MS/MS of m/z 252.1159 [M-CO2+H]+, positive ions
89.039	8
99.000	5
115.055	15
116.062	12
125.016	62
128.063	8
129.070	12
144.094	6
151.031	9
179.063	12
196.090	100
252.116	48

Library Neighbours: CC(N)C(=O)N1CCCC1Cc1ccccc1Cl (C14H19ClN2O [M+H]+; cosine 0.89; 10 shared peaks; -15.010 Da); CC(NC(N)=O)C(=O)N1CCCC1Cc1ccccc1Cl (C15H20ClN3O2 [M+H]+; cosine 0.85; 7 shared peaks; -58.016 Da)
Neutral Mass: 295.0975
Formula: C15H18ClNO3
Fragments: 196.090 C11H15ClN+; 125.016 C7H6Cl+; 115.055 C9H7+
Rdbe: 7
Smiles: CC(C(=O)O)C(=O)N1CCCCC1c1cccc(Cl)c1
Instrument: Bruker timsTOF Pro 2
Collision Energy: 20/40/60 eV combined
Ccs: 157.6
